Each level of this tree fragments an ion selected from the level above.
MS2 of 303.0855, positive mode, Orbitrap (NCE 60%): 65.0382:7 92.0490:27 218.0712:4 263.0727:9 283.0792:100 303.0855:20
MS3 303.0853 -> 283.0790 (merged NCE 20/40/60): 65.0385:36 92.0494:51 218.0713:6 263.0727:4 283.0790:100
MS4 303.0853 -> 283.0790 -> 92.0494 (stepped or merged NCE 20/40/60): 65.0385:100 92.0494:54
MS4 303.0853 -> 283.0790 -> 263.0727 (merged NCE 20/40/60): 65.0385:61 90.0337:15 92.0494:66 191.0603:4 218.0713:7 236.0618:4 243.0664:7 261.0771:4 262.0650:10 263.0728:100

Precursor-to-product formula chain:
C15H10F3N4+ -(FH)-> C15H9F2N4+ -(FH)-> C15H8FN4+
{"adduct": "[M+H]+", "formula": "C15H9F3N4", "smiles": "FC(F)(F)c1nc2ccc(-c3nc4ccccc4[nH]3)cc2[nH]1"}
